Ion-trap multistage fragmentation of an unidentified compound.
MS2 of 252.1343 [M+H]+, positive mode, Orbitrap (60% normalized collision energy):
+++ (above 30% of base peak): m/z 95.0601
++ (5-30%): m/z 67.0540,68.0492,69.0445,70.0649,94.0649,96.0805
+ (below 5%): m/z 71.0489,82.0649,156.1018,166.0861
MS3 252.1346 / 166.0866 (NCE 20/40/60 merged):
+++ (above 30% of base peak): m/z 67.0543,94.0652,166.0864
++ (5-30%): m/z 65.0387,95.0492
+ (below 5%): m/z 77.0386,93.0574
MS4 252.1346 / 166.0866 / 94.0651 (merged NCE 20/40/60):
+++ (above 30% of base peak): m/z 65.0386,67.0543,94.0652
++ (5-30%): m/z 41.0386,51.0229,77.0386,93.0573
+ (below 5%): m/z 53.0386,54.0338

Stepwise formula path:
C12H18N3O3+, minus C3H6N2O gives C9H12NO2+, minus C3H4O2 gives C6H8N+
Formula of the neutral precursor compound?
C12H17N3O3
Top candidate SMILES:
CC(C(=O)N1CCCC1CC(=O)O)n1cccn1
